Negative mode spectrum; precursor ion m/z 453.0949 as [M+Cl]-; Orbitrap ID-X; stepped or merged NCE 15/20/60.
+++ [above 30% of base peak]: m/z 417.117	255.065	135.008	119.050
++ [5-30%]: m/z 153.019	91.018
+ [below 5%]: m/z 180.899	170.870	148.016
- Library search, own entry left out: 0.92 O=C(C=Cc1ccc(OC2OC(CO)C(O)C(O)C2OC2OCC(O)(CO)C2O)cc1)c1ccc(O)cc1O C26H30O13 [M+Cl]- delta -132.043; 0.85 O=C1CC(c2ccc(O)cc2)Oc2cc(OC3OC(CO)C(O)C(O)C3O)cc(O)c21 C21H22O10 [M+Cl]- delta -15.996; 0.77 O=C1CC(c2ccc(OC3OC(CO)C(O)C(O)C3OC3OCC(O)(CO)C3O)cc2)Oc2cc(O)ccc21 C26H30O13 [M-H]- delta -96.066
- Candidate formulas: C16H16F2N10S (+1.6 ppm), C13H23F5O9 (-1.7 ppm), C21H22O9 (-2.1 ppm); 109 CHNOPSFCl formulas within 5 ppm
- What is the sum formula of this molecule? C21H22O9
- Precursor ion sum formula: C21H22ClO9-
- Which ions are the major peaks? 417.117 C21H21O9-, 135.008 C7H3O3-, 119.050 C8H7O-, 91.018 C6H3O-
- Which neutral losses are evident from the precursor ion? ClH (hydrogen chloride) to 417.117
- What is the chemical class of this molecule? Phenylpropanoids and polyketides > Flavonoids > Flavonoid glycosides
- Deduced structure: O=C1CC(c2ccc(OC3OC(CO)C(O)C(O)C3O)cc2)Oc2cc(O)ccc21
- State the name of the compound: Liquiritin
- Where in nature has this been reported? Glycyrrhiza uralensis, Glycyrrhiza glabra, Glycyrrhiza inflata, Glycyrrhiza aspera
